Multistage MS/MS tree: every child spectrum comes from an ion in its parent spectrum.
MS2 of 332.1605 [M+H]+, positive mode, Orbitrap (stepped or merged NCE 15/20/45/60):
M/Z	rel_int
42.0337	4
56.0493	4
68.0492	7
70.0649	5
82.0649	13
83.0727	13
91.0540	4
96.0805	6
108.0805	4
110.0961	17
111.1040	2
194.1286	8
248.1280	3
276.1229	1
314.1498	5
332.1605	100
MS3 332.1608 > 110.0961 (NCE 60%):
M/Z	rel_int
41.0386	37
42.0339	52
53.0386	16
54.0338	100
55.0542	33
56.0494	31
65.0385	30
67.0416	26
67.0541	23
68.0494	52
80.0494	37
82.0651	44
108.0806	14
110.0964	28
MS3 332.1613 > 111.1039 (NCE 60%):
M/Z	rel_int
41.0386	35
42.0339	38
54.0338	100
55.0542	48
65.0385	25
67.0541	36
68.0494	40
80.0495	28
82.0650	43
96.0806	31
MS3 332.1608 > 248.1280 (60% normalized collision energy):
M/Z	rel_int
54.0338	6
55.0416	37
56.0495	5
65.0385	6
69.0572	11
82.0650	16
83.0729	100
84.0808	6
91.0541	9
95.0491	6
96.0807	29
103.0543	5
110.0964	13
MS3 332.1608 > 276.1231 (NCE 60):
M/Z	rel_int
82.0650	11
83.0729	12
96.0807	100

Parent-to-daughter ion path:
C17H22N3O4+ -(C10H10N2O4)-> C7H12N+
C17H22N3O4+ -(C10H9N2O4)-> C7H13N+
C17H22N3O4+ -(C3H4N2O)-> C14H18NO3+
C17H22N3O4+ -(C2H4N2)-> C15H18NO4+
FORMULA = C17H21N3O4
SMILES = Cc1noc(C2CCCN(CCOc3cccc(C(=O)O)c3)C2)n1
